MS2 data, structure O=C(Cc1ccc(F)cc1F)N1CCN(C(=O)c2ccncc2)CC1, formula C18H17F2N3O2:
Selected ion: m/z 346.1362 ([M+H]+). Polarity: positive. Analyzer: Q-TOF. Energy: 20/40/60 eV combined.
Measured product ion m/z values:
79.041 (143), 80.049 (176), 94.065 (55), 106.029 (67), 121.076 (89), 123.055 (25), 124.039 (58), 127.036 (164), 149.071 (127), 192.114 (63), 224.089 (34), 346.137 (999)
